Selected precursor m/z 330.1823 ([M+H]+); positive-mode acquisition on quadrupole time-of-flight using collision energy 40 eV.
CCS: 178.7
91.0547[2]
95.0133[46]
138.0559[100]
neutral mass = 329.1739
formula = C18H23N3O3
fragments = 138.0559 C7H8NO2+, 95.0133 C5H3O2+
smiles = CC(CCc1ccccc1)NC(=O)NCCNC(=O)c1ccco1
